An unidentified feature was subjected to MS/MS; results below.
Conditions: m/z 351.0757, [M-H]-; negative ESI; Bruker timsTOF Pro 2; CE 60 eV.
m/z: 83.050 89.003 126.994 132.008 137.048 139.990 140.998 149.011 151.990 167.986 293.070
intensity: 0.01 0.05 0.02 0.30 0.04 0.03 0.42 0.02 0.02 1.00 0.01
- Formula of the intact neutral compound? C16H17ClN2O5
- Which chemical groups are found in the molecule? carboxylic acid; amide; benzene ring; aryl chloride
- Proposed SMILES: Cc1noc(C)c1C(C)C(=O)Nc1ccc(OCC(=O)O)c(Cl)c1
